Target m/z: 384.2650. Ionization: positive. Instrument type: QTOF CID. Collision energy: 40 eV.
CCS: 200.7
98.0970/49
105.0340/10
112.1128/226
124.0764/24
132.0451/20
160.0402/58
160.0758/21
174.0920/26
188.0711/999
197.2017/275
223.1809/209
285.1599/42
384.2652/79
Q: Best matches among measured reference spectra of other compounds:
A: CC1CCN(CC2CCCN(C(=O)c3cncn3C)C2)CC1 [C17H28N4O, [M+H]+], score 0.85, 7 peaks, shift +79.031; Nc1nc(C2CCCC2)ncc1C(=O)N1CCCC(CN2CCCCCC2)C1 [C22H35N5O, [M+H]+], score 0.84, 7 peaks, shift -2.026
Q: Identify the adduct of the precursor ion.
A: [M+H]+
Q: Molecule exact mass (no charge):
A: 383.2573
Q: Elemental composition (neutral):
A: C23H33N3O2
Q: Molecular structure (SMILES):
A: CCOc1ccc2cc(C(=O)N3CCCC(CN4CCCCCC4)C3)[nH]c2c1
